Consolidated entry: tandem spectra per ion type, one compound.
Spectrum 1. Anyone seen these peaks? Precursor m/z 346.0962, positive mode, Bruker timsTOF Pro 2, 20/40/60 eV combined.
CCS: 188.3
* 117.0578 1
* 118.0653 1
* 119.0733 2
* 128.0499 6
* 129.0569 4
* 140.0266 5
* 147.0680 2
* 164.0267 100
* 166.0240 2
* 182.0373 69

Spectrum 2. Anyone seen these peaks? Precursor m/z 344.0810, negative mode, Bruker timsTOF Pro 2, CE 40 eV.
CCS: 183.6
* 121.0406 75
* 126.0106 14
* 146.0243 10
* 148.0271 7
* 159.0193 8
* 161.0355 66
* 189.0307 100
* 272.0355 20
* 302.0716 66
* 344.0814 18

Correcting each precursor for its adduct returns 345.0889 from 346.0962 as [M+H]+, 345.0883 from 344.0810 as [M-H]-.
formula: C17H16ClN3O3
fragments: from the [M+H]+ precursor, 182.0373 C9H9ClNO+, 164.0267 C9H7ClN+, 140.0266 C7H7ClN+, 129.0569 C9H7N+, 128.0499 C9H6N+
smiles: CCNc1ccc(Cl)cc1C(=O)Nc1ccc2c(c1)OCC(=O)N2
